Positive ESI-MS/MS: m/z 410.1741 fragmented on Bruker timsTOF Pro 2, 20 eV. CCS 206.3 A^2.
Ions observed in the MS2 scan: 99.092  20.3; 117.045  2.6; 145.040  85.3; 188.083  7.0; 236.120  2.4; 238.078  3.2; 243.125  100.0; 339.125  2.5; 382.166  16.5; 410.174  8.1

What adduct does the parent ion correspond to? [M+H]+. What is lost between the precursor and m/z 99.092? C15H10FN5O2. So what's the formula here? C20H20FN7O2. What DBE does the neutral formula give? 14. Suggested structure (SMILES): O=C(CN1CCN(C(=O)c2cccc(-n3cnnn3)c2)CC1)Nc1cccc(F)c1.
